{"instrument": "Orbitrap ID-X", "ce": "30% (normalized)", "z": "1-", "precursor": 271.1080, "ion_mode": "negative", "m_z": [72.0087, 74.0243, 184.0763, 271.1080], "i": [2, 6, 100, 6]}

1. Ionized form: [M-H]-
2. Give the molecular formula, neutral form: C15H16N2O3
3. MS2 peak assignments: 184.0763 C12H10NO-, 74.0243 C2H4NO2-
4. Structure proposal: CC(=O)c1ccc2cc(NCC(N)C(=O)O)ccc2c1
5. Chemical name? L-ANAP
